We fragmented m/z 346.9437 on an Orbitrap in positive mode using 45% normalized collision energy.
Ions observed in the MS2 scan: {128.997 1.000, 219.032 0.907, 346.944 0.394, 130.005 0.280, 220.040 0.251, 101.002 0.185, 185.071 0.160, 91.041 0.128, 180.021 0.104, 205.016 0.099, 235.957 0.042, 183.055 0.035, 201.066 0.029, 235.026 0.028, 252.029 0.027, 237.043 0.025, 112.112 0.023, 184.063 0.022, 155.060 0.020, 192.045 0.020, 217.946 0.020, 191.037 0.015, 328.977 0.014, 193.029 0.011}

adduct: [M+H]+
precursor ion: C11H9ClIN2O+
fragments: 220.040 C11H9ClN2O+; 219.032 C11H8ClN2O+; 185.071 C11H9N2O+; 130.005 C5H5ClNO+; 128.997 C5H4ClNO+
formula: C11H8ClIN2O
groups: pyridine, aryl chloride
smiles: Cc1nc(I)ccc1Oc1ccnc(Cl)c1
